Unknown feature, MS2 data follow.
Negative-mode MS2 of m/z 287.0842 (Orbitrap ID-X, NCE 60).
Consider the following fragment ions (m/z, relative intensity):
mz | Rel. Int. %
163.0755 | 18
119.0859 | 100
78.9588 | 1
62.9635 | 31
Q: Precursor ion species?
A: [M-H]-
Q: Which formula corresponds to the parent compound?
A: C16H17O3P
Q: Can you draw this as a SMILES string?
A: Cc1cc(C)c(C(=O)P(=O)(O)c2ccccc2)c(C)c1
